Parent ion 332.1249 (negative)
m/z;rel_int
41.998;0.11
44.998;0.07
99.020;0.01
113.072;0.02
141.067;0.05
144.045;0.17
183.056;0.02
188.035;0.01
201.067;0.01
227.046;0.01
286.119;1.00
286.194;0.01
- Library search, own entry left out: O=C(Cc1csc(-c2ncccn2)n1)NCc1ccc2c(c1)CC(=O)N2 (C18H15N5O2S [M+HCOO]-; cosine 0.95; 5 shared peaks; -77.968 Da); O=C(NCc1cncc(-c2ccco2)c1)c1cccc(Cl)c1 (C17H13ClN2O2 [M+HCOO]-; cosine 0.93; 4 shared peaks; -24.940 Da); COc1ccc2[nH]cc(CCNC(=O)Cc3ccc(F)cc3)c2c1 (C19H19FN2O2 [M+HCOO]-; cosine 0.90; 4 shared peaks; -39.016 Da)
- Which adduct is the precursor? [M+HCOO]-
- Monoisotopic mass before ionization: 287.1270
- Which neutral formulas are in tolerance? C13H19F2N3S (-0.3 ppm), C15H17N3O3 (-1.0 ppm), C11H21F3NO2P (+1.7 ppm), C10H18ClN7O (+2.0 ppm), C7H19ClFN7O2 (-2.0 ppm); 13 CHNOPSFCl formulas within 5 ppm
- Which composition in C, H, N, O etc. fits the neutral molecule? C15H17N3O3
- Interpreted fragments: 286.119 C15H16N3O3-, 144.045 C9H6NO-, 41.998 CNO-
- Is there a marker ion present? 41.998 = cyanate
- Can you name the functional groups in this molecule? amide; pyridine; furan
- SMILES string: o1cccc1-c1cc(C(=O)NCC(=O)NC(C)C)ccn1
- MS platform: Orbitrap ID-X
- Energy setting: stepped or merged NCE 15/20/60
